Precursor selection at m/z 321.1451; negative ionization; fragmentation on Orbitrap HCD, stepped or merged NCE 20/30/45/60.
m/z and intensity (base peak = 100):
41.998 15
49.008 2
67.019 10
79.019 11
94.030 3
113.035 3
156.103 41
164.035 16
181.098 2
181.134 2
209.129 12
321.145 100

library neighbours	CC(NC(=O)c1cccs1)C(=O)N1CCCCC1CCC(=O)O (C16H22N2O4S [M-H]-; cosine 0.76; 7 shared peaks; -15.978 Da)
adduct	[M-H]-
candidate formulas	C16H22N2O5 (-1.5 ppm), C16H25ClF2O2 (+3.9 ppm), C7H21F3N8OS (+3.9 ppm), C17H26N2S2 (-4.2 ppm); 17 CHNOPSFCl formulas within 5 ppm
formula	C16H22N2O5
precursor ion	C16H21N2O5-
diagnostic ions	41.998 = cyanate
rdbe	7
smiles	CC(NC(=O)c1ccco1)C(=O)N1CCCC(CCC(=O)O)C1
